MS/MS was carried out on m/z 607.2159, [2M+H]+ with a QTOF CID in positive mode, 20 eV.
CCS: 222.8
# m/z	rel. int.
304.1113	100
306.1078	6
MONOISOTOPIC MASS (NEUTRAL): 303.1041
Formula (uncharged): C15H17N3O2S
What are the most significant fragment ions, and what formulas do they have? 304.1113 C15H18N3O2S+
